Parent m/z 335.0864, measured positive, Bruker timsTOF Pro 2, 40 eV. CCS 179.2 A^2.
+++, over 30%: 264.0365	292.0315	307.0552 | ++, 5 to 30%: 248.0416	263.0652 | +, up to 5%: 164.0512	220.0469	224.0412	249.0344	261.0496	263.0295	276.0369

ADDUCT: [M+H]+
NEUTRAL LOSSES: C2H4 (ethylene) to 307.0552
FORMULA: C16H15FN2O3S
GROUPS: ester; methoxy; benzene ring; imidazole; thiazole; aryl fluoride
NAME: ethyl 6-(3-fluoro-4-methoxyphenyl)-3-methylimidazo[2,1-b][1,3]thiazole-2-carboxylate
SMILES: CCOC(=O)c1sc2nc(-c3ccc(OC)c(F)c3)cn2c1C
